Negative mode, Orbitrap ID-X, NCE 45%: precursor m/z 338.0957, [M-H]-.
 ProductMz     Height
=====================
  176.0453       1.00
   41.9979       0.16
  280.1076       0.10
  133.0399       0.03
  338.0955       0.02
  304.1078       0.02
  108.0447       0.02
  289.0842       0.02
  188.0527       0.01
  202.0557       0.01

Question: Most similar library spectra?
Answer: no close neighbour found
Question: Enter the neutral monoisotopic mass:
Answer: 339.1041
Question: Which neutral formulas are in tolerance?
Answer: C20H18ClNO2 (+1.1 ppm), C7H17ClF3N7O3 (-1.1 ppm), C10H21N5O4S2 (-1.5 ppm), C18H17N3O2S (-3.5 ppm), C12H16F3N3O5 (-3.6 ppm); 36 CHNOPSFCl formulas within 5 ppm
Question: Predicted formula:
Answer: C18H17N3O2S
Question: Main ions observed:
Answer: 133.0399 C7H5N2O-, 41.9979 CNO-
Question: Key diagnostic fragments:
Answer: 41.9979 = cyanate
Question: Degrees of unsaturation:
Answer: 12
Question: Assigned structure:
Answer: Cc1ccc(-c2nc(NC(=O)c3ccc(=O)n(C)c3)sc2C)cc1
